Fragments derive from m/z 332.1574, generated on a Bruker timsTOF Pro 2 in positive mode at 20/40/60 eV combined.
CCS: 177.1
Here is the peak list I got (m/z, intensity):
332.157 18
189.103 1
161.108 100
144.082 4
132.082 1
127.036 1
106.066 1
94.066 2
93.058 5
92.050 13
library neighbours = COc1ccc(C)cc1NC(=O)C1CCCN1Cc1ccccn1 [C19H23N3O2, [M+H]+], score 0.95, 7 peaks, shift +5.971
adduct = [M+H]+
candidate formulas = C13H25N5OS2 (+0.2 ppm), C18H19F2N3O (+1.5 ppm), C11H26ClN3O6 (-2.7 ppm), C18H22FN3S (-5.2 ppm), C14H26N3O2PS (+5.4 ppm); 41 CHNOPSFCl formulas within 10 ppm
formula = C18H19F2N3O
precursor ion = C18H20F2N3O+
smiles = O=C(NCc1cc(F)ccc1F)C1CCCN1Cc1ccccn1
